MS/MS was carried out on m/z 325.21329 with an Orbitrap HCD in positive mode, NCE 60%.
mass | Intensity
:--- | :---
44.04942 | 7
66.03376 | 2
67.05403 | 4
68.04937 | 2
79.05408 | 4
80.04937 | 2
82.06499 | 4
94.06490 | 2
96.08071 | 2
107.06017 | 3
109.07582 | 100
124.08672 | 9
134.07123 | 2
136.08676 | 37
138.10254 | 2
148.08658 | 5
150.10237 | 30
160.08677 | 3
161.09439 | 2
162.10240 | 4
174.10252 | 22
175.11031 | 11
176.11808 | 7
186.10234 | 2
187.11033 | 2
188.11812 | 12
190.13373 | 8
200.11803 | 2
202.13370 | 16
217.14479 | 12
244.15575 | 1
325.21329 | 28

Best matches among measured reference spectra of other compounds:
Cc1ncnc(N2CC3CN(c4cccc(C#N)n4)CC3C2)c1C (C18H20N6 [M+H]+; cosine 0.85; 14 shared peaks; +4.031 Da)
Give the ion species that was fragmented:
[M+H]+
Candidate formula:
C18H24N6
SMILES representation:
CCc1cc(N2CC3CN(c4ncnc(C)c4C)CC3C2)ncn1
